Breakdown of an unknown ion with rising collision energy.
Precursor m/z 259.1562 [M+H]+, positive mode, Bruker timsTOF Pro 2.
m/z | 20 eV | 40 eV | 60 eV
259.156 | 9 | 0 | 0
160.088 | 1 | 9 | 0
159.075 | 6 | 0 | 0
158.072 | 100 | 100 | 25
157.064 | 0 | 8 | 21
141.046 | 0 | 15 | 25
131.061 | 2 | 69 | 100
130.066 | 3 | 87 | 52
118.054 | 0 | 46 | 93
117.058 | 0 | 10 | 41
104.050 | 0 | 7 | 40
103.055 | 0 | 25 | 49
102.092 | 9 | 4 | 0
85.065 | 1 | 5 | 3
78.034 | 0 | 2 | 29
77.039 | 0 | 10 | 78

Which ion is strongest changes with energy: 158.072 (C9H8N3+) at the low end, 131.061 (C8H7N2+) at the high end.
Question: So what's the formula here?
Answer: C14H18N4O
Question: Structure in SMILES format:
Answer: c1cncc(-c2n[nH]cc2CNC2CCCOC2)c1
